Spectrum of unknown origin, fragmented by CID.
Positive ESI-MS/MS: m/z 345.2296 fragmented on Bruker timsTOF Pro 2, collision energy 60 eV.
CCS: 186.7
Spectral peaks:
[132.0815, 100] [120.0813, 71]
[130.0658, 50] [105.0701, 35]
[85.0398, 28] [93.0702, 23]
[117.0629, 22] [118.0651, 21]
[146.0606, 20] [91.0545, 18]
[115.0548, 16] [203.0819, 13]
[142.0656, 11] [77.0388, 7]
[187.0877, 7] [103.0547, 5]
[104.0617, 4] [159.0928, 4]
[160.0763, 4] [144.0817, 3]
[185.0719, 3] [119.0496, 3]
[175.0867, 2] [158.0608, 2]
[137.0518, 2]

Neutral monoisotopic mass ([M+H]+): 345.2296 - 1.0073 = 344.2223 Da
Of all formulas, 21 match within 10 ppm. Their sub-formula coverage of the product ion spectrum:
C19H28N4O2 +3.2 ppm, 94%
C14H26F2N8 -7.3 ppm, 63%
C12H25FN10O +7.7 ppm, 69%
C24H28N2 -8.5 ppm, 77%
m/z 85.0398 -> C3H5N2O+ (from C19H28N4O2); no match within C24H28N2.
Preferred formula C19H28N4O2 -- +3.2 ppm, RDBE 8, strongest fragment support.
Main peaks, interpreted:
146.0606 C9H8NO+, loss of C10H21N3O
132.0815 C9H10N+, loss of C10H19N3O2
130.0658 C9H8N+, loss of C10H21N3O2
120.0813 C8H10N+, loss of C11H19N3O2
118.0651 C8H8N+, loss of C11H21N3O2
105.0701 C8H9+, loss of C11H20N4O2
93.0702 C7H9+, loss of C12H20N4O2
91.0545 C7H7+, loss of C12H22N4O2; benzyl/tropylium
85.0398 C3H5N2O+, loss of C16H24N2O
Confirmed: CN(Cc1ccccc1CNC(=O)C1CNC(=O)N1)C1CCCCC1 (C19H28N4O2).
